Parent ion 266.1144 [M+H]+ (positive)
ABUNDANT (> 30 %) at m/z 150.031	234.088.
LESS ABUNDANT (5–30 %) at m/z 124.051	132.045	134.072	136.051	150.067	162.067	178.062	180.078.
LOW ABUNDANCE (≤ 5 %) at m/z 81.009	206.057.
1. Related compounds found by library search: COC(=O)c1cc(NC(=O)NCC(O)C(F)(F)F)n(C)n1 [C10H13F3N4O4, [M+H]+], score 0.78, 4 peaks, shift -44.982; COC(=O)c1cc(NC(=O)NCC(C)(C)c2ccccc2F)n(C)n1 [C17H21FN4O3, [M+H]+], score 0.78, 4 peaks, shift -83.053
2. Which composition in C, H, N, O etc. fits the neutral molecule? C12H15N3O4
3. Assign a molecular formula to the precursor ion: C12H16N3O4+
4. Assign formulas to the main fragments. 234.088 C11H12N3O3+; 180.078 C8H10N3O2+; 178.062 C8H8N3O2+; 162.067 C8H8N3O+; 150.067 C7H8N3O+; 150.031 C6H4N3O2+; 134.072 C7H8N3+; 124.051 C5H6N3O+
5. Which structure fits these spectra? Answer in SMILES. C#CCOCCC(=O)Nc1cc(C(=O)OC)nn1C
6. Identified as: methyl 1-methyl-5-[3-(prop-2-yn-1-yloxy)propanamido]-1H-pyrazole-3-carboxylate
7. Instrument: Bruker timsTOF Pro 2
8. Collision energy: 20/40/60 eV combined
9. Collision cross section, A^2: 160.5
